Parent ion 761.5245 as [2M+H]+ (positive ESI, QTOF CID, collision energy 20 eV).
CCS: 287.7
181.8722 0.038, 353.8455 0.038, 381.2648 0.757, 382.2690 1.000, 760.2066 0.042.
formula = C23H32N4O
